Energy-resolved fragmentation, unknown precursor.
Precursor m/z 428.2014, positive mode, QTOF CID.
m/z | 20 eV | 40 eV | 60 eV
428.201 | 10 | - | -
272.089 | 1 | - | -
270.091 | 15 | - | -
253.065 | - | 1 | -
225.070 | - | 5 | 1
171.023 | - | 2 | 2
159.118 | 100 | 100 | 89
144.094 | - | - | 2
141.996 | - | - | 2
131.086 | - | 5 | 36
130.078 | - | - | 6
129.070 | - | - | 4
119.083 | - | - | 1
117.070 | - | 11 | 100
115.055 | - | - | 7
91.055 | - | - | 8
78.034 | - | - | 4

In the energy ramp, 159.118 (C12H15+) starts as the base peak and 117.070 (C9H9+) ends as it.
Adduct	[M+H]+
Fragments	159.118 C12H15+; 131.086 C10H11+; 117.070 C9H9+
Formula	C23H29N3O3S
Smiles	C1CC(C(=O)NC(C)c2ccc3c(c2)CCCC3)CCN1S(=O)(=O)c1cccnc1
